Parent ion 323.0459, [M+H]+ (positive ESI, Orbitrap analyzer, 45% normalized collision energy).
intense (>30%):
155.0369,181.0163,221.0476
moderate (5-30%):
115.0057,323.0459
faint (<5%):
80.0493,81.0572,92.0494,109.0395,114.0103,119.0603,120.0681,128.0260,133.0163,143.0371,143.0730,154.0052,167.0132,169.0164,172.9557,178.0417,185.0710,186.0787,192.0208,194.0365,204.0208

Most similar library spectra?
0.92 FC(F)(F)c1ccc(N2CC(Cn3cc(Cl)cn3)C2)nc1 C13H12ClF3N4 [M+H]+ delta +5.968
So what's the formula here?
C14H12Cl2N4O
What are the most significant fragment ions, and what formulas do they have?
221.0476 C11H10ClN2O+; 181.0163 C8H6ClN2O+; 155.0369 C7H8ClN2+
Structural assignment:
Clc1ccc2oc(N3CC(Cn4cc(Cl)cn4)C3)nc2c1
Compound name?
5-chloro-2-{3-[(4-chloro-1H-pyrazol-1-yl)methyl]azetidin-1-yl}-1,3-benzoxazole
